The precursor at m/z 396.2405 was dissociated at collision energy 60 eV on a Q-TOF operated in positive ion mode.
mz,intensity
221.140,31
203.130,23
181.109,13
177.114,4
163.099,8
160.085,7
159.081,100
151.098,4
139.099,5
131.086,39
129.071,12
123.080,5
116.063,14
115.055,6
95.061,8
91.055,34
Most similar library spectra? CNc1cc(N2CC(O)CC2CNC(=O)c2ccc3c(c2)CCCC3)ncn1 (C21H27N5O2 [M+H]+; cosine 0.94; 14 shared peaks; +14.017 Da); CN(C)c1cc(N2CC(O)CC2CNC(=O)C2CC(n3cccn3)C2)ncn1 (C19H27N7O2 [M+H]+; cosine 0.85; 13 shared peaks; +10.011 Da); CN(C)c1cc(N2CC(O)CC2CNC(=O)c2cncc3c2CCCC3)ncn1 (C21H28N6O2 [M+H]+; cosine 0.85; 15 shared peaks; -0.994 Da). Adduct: [M+H]+. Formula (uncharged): C22H29N5O2. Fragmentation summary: 159.081 C11H11O+, 131.086 C10H11+, 91.055 C7H7+. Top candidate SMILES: CN(C)c1cc(N2CC(O)CC2CNC(=O)c2ccc3c(c2)CCCC3)ncn1.
